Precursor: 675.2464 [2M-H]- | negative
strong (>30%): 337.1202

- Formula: C19H18N2O4
- Instrument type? Bruker timsTOF Pro 2
- Which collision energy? 20 eV
- CCS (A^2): 250.0
